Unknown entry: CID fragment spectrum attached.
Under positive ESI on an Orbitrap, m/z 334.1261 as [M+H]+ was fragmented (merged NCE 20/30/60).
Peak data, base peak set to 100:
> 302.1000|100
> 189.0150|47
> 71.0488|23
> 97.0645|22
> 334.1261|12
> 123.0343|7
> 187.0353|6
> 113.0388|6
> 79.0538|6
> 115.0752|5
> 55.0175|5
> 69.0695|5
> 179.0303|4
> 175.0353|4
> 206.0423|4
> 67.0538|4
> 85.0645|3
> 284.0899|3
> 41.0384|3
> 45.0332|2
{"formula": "C15H18F3NO4", "smiles": "COCC(NC(=O)c1ccc(OC(F)(F)F)cc1)C1CCCO1"}
